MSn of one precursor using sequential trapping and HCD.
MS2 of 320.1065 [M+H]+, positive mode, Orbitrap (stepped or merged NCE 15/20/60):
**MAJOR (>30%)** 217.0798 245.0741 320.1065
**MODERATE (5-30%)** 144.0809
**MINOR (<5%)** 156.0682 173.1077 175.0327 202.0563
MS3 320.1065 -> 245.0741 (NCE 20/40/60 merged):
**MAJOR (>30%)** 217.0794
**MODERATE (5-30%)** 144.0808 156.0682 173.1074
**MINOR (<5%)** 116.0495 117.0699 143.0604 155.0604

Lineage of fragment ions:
C15H18N3O3S+ -(C2H5NO2)-> C13H13N2OS+
FORMULA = C15H17N3O3S
NAME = ({[(3-cyano-6,7,8,9-tetrahydro-5H-cyclohepta[b]pyridin-2-yl)sulfanyl]acetyl}amino)acetic acid
SMILES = C(Sc1nc2c(cc1C#N)CCCCC2)C(=O)NCC(=O)O
